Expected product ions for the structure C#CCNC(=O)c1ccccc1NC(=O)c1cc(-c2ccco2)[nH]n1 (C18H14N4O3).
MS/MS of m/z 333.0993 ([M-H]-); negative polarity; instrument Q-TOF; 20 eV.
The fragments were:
133.0401 8 C7H5N2O-
171.0564 4 C10H7N2O-
173.0720 100 C10H9N2O-
196.0878 22
199.0511 9 C11H7N2O2-
214.0614 5 C11H8N3O2-
315.0889 42 C18H11N4O2-
333.0993 21 C18H13N4O3-
Ion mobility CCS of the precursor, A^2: 177.7
